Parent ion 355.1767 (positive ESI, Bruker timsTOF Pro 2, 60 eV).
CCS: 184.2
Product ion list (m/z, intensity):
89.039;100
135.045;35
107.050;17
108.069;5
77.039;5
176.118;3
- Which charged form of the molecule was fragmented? [M+H]+
- Assign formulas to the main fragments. 135.045 C8H7O2+, 108.069 C6H8N2+, 107.050 C7H7O+, 89.039 C7H5+, 77.039 C6H5+
- For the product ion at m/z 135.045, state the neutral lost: C11H16N4O
- From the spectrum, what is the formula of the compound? C19H22N4O3
- Substructure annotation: amide, lactam, alcohol, benzene ring, pyrimidine
- Canonical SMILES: Cc1nccc(CN2CCCC(NC(=O)c3cccc(CO)c3)C2=O)n1
